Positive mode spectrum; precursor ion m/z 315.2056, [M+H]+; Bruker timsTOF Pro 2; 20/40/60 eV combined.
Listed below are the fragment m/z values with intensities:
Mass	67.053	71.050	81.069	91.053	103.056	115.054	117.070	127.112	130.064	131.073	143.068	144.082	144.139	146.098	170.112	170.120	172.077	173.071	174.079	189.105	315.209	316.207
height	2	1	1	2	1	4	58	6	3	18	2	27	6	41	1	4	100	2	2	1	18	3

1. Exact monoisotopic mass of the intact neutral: 314.1994
2. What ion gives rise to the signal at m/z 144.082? C10H10N+
3. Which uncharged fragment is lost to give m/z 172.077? C8H17NO
4. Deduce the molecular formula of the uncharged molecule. C19H26N2O2
5. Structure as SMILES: C1CCOC(CCCNC(=O)c2cc3c(C)c(C)ccc3[nH]2)C1
